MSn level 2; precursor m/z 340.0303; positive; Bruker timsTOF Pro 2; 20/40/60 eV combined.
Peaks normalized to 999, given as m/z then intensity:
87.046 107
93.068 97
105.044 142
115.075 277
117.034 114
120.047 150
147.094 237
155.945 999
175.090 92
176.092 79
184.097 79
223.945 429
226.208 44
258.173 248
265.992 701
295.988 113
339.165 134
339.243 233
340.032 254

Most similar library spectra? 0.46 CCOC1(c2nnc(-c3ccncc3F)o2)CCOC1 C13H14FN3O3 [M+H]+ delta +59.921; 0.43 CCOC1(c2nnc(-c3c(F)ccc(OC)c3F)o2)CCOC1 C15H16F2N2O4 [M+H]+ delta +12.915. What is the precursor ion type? [M+H]+. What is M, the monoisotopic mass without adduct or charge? 339.0219. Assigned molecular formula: C13H14BrN3O3. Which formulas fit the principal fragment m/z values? 155.945 C5H3BrN+, 115.075 C6H11O2+, 105.044 C6H5N2+. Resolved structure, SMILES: CCOC1(c2nnc(-c3ccncc3Br)o2)CCOC1.
